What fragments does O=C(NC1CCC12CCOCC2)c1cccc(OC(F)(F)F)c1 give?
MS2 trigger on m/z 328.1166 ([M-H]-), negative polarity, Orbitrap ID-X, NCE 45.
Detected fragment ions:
84.990|100[CF3O-] 230.043|26[C10H7F3NO2-] 144.045|13[C9H6NO-] 162.056|3[C9H8NO2-] 164.051|2
